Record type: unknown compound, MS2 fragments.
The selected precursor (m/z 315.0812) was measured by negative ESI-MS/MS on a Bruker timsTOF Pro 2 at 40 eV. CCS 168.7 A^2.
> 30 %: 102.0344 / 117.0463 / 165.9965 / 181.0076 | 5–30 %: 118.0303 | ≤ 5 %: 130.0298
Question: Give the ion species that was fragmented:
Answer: [M-H]-
Question: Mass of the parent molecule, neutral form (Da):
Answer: 316.0882
Question: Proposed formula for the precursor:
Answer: C16H15N2O3S-
Question: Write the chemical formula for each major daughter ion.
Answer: 181.0076 C7H5N2O2S-, 165.9965 C7H4NO2S-, 102.0344 C7H4N-
Question: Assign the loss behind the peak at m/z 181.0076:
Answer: C9H10O
Question: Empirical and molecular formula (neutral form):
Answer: C16H16N2O3S
Question: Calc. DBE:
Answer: 10
Question: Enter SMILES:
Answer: N#Cc1cccc(S(=O)(=O)NC(CO)Cc2ccccc2)c1
